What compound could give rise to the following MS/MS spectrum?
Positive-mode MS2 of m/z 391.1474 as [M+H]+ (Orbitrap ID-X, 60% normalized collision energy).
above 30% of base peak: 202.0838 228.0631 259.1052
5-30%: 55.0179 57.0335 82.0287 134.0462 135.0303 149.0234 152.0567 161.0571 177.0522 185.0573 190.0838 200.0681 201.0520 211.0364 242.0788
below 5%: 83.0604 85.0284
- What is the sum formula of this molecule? C15H18N8O5
- So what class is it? Purine nucleosides
- Which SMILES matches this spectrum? CNC(=O)c1cnn(-c2nc(N)c3ncn(C4OC(CO)C(O)C4O)c3n2)c1
- Library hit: Regadenoson
